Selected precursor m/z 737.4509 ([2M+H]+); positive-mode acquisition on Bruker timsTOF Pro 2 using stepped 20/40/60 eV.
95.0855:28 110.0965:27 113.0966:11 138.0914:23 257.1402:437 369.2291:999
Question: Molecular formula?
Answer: C21H28N4O2
Question: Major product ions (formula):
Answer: 369.2291 C21H29N4O2+, 257.1402 C14H17N4O+
Question: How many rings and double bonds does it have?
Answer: 10
Question: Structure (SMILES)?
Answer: CC(C)C(C)CC(=O)N1CC2CCCC2(c2nc(-c3cccnc3)no2)C1
